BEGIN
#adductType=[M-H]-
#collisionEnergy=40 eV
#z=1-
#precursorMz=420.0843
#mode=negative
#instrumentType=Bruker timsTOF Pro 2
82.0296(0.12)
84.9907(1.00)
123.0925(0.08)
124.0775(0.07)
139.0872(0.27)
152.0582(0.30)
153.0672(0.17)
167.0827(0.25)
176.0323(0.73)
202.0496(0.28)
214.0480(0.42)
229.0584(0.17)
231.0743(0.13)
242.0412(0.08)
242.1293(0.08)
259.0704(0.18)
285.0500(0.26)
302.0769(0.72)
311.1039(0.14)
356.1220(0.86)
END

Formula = C16H18F3N3O5S
Groups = lactam, urea, benzene ring, trifluoromethyl
Smiles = FC(F)(F)Oc1cccc(N2CCC(NC(=O)NCC3CS(=O)(=O)C3)C2=O)c1
